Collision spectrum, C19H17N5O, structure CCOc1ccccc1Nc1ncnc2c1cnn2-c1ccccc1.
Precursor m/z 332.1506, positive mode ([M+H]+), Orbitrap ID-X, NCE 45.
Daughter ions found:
above 30% of base peak: m/z 286.109 [C17H12N5+]	304.119 [C17H14N5O+]	302.104 [C17H12N5O+]	332.151 [C19H18N5O+]
